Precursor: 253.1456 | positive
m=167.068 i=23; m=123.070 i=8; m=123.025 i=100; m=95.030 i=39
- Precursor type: [M+H]+
- MolecularFormula: C12H17FN4O
- Which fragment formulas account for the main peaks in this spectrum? 123.025 C7H4FO+; 95.030 C6H4F+
- Functional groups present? amide, guanidine, benzene ring, aryl fluoride
- Resolved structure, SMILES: CCNC(N)=NCCNC(=O)c1ccc(F)cc1
- Name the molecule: N-(2-{[amino(ethylamino)methylidene]amino}ethyl)-4-fluorobenzamide
- Instrument: Bruker timsTOF Pro 2
- Which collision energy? 40 eV
- Collision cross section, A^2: 160.8
